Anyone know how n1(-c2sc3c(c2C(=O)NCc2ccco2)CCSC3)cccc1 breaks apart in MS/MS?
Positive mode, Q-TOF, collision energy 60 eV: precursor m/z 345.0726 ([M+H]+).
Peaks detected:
MEDIUM [5-30%]: 80.050,91.055,94.030,97.012,105.070,109.012,122.025,147.028,154.066,173.031,180.979,187.044,214.035
TALL [>30%]: 81.034,130.066,135.082,152.984,174.038,186.038,202.034
CCS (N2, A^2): 176.8
